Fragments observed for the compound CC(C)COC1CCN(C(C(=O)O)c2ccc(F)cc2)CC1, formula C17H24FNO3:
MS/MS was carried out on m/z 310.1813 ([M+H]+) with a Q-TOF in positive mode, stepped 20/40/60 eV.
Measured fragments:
ProductMz:
310.1827 97.0457 125.0407 153.0354 236.1090 84.0818 77.0397 158.1547 264.1763 95.0301
Rel. Int.:
1.00 0.39 0.37 0.27 0.24 0.09 0.07 0.06 0.04 0.03
ion:
[C17H25FNO3+] [C6H6F+] [C7H6FO+] [C8H6FO2+] [C13H15FNO2+] [C5H10N+] - [C9H20NO+] [C16H23FNO+] [C6H4F+]
Ion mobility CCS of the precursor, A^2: 175.2
